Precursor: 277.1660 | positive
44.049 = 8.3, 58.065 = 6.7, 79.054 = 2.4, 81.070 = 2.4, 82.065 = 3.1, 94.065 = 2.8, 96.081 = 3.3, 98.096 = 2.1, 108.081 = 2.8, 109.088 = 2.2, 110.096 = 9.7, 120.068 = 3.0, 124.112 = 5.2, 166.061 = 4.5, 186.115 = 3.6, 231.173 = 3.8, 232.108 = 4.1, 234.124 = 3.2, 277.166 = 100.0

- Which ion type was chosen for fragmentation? [M+H]+
- Neutral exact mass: 276.1586
- Which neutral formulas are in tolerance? C14H20N4O2 (+0.4 ppm), C14H28OS2 (+2.0 ppm), C9H21ClN8 (+3.5 ppm), C11H21FN4O3 (-3.8 ppm)
- Determine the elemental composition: C14H20N4O2
- Groups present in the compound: tertiary amine; nitro; pyridine; piperidine; pyrrolidine
- Inferred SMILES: Cc1nc(N2CC3CCN(C)CC3C2)ccc1[N+](=O)[O-]
- Instrument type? Orbitrap ID-X
- Collision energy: NCE 20/45/60 merged
